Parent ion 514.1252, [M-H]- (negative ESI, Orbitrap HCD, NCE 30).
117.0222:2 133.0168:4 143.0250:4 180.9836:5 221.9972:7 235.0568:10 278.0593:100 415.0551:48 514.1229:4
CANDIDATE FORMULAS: C18H31FN3O7PS2 (-0.1 ppm), C25H23F2N3O5S (-0.3 ppm), C21H19F6N7S (-0.4 ppm), C14H24F6N7O3PS (+4.2 ppm); 227 CHNOPSFCl formulas within 5 ppm
FORMULA: C25H23F2N3O5S
FRAGMENTS: 180.9836 C7H3NO3S-
GROUPS: nitrile; sulfonamide; urea; benzene ring
SMILES: CC(C)(C)NC(=O)NS(=O)(=O)c1cc(C#N)ccc1Oc1cccc(-c2ccc(OC(F)F)cc2)c1
